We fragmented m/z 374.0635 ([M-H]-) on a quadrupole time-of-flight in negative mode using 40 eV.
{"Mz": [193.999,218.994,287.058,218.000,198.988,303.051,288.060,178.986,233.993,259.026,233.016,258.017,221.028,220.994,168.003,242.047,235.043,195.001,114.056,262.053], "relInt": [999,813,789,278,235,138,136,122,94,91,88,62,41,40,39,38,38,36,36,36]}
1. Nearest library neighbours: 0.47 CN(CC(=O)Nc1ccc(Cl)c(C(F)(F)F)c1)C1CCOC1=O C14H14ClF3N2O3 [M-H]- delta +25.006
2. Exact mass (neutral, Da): 375.0710
3. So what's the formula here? C14H13ClF3N5O2
4. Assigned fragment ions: 178.986 C7H3ClF3-, 114.056 C5H8NO2-
5. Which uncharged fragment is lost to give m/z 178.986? C7H9N5O2
6. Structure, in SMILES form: O=C(O)C1CCCN1Cc1nnnn1-c1ccc(Cl)cc1C(F)(F)F
